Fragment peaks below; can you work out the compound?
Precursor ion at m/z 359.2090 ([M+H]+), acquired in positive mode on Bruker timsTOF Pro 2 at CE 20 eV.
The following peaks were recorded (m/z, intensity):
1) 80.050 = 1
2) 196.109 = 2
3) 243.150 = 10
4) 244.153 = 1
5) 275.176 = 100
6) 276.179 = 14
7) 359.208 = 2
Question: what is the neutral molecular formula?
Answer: C19H26N4O3
Question: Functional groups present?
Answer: amide; methoxy; tertiary amine; benzene ring; pyrrolidine
Question: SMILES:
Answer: CCN(C(=O)CN1CC(OC)CC1c1nc(C)no1)c1ccccc1C
